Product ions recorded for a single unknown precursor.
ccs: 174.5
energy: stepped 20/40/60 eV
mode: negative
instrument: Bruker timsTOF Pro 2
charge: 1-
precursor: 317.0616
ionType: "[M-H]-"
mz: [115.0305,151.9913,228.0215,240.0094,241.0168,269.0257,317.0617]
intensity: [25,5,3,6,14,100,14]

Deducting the [M-H]- adduct from the precursor gives 317.0616 + 1.0073 = 318.0689 Da.
Mass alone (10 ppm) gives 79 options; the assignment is C15H12ClFN4O, error +1.6 ppm, RDBE 11.
Observed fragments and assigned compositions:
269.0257 C13H6ClN4O-, loss of C2H5F
151.9913 C7H3ClNO-, loss of C8H8FN3
115.0305 C7H3N2-, loss of C8H8ClFN2O
Interpreted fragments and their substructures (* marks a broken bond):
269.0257 *c1c(Cl)cccc1NC(=O)c1ccc2c(c1)nnn2*
151.9913 *C(=O)Nc1cccc(Cl)c1*
On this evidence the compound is N-(3-chloro-2-fluorophenyl)-1-ethyl-1H-1,2,3-benzotriazole-5-carboxamide (C15H12ClFN4O), SMILES CCn1nnc2cc(C(=O)Nc3cccc(Cl)c3F)ccc21.
